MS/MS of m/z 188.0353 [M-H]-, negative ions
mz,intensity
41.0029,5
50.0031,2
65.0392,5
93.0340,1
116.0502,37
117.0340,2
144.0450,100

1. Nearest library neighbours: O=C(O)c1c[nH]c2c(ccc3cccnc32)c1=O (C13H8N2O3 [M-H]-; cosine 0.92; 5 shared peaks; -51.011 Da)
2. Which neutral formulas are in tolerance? C10H7NO3 (-0.1 ppm), C8H9F2NS (+1.1 ppm), C5H8ClN5O (+4.4 ppm), C5H10F3NOS (-5.0 ppm)
3. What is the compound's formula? C10H7NO3
4. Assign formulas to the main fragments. 144.0450 C9H6NO-, 116.0502 C8H6N-
5. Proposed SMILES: O=C(O)c1ccc2cccnc2c1O
6. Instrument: Orbitrap ID-X
7. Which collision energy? NCE 60%
